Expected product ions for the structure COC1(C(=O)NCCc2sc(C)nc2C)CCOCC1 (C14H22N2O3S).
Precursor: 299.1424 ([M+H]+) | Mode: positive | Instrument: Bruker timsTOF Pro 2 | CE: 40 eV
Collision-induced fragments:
|Peak m/z|abundance|label|
|---:|---:|---:|
|140.053|100|C7H10NS+|
|99.027|21||
|127.045|16|C6H9NS+|
|237.106|9|C12H17N2OS+|
|239.119|7||
|142.050|5|C6H8NO3+|
|183.059|5|C8H11N2OS+|
|167.064|5|C8H11N2S+|
|83.049|3|C5H7O+|
|85.065|3|C5H9O+|
|111.044|3|C6H7O2+|
|115.076|3|C6H11O2+|
|98.060|2|C5H8NO+|
|126.038|2|C6H8NS+|
|65.039|2|C5H5+|
